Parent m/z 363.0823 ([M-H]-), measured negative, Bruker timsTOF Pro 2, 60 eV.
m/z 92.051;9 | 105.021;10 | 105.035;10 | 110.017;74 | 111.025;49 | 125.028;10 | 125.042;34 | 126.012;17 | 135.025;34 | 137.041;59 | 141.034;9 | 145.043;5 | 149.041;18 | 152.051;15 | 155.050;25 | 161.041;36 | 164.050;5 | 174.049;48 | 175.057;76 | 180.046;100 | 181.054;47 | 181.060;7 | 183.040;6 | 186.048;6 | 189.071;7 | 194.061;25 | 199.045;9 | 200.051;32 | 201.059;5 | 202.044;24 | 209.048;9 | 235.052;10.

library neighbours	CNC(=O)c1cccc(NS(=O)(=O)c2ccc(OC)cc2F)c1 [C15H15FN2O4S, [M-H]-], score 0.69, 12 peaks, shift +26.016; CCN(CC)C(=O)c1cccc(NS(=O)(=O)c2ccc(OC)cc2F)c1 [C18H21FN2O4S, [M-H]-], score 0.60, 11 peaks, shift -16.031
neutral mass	364.0893
formula	C17H17FN2O4S
precursor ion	C17H16FN2O4S-
smiles	COc1ccc(S(=O)(=O)Nc2cccc(C(=O)NC3CC3)c2)c(F)c1
